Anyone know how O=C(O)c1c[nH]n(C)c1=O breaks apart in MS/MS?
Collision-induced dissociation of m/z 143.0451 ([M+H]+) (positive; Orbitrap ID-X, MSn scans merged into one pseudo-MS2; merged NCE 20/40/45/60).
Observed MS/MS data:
faint [up to 5%]: 42.0337, 53.0020. moderate [5 to 30%]: 125.0342. intense [over 30%]: 57.0445, 143.0447.
